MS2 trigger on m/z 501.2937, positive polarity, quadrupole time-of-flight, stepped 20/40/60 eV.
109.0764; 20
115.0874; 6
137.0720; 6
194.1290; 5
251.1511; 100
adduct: [2M+H]+
formula: C12H18N4O2
precursor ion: C24H37N8O4+
smiles: Cc1n[nH]c(C)c1CC(=O)N1CCN(C)C(=O)C1
